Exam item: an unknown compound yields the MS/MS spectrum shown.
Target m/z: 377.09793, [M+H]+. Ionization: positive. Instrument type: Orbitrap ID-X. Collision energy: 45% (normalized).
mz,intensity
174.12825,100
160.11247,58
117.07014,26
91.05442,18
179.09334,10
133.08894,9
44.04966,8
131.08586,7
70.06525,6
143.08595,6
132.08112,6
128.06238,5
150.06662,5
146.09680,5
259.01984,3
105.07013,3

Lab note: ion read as [M+H]+, so M = 377.09793 - 1.0073 = 376.0907 Da.
The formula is C17H21BrN4O (+2.1 ppm, RDBE 9).
Reading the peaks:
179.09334 C8H11N4O+, loss of C9H11Br
174.12825 C12H16N+, loss of C5H6BrN3O
160.11247 C11H14N+, loss of C6H8BrN3O
133.08894 C9H11N+, loss of C8H11BrN3O
117.07014 C9H9+, loss of C8H13BrN4O
91.05442 C7H7+, loss of C10H15BrN4O; benzyl/tropylium
44.04966 C2H6N+, loss of C15H16BrN3O
Fragment-to-structure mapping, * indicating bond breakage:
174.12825 *C1CC(c2ccccc2)CN(C)C1
133.08894 *C(CN(*)C)c1ccccc1
117.07014 *CC(C*)c1ccccc1
91.05442 *C(*)c1ccccc1
The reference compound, CN1CC(Nc2cnn(C)c(=O)c2Br)CC(c2ccccc2)C1, has the formula C17H21BrN4O.
